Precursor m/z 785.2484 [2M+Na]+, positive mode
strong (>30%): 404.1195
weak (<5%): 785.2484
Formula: C18H18F3N3O3
Rdbe: 10
Instrument: Bruker timsTOF Pro 2
Collision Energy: 20 eV
Ccs: 266.6
